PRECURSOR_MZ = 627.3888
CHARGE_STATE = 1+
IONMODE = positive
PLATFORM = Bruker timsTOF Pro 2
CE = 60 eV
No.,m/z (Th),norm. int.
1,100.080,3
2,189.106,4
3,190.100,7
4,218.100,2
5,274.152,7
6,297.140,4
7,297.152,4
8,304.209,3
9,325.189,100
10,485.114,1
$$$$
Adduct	[2M+Na]+
Neutral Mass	302.1994
Formula	C18H26N2O2
Rdbe	7
